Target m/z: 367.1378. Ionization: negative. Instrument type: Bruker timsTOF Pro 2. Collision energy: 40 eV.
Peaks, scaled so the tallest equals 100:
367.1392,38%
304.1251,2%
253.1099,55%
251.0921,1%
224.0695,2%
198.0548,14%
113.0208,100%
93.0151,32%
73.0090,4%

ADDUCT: [M-H]-
FORMULA: C20H18F2N4O
RDBE: 13
NAME: 3,5-difluoro-N-(4-{5H,6H,7H,8H,9H-[1,2,4]triazolo[4,3-a]azepin-3-yl}phenyl)benzamide
SMILES: C1CCc2nnc(-c3ccc(NC(=O)c4cc(F)cc(F)c4)cc3)n2CC1
